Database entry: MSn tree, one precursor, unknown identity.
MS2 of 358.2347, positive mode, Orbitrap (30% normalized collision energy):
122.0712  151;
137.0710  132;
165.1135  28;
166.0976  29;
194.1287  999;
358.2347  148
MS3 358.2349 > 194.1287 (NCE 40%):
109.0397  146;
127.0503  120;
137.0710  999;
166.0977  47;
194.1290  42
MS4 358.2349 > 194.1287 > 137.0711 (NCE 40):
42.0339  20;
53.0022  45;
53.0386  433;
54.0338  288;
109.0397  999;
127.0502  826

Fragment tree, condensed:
C18H28N7O+ -(C8H12N4)-> C10H16N3O+ -(C3H7N)-> C7H9N2O+
What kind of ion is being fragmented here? [M+H]+. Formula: C18H27N7O. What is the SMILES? CCn1nc(C)cc1C(=O)NCCCN1CCN(c2ncccn2)CC1.
